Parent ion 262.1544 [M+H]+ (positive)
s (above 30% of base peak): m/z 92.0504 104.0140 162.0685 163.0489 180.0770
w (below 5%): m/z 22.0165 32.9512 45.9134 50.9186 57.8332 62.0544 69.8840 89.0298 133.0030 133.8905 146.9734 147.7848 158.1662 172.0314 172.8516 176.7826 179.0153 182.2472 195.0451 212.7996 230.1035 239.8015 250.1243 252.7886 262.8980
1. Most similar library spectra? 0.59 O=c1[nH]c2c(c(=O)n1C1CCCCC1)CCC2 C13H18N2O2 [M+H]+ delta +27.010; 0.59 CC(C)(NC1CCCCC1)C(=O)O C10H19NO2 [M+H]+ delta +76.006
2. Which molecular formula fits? C14H19N3O2
3. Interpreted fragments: 180.0770 C8H10N3O2+, 163.0489 C8H7N2O2+, 104.0140 C6H2NO+
4. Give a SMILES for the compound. CC(N(C)C(=O)c1cccc(C(N)=O)n1)C1(C)CC1
5. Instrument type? Bruker timsTOF Pro 2
6. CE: stepped 20/40/60 eV
7. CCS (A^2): 158.0
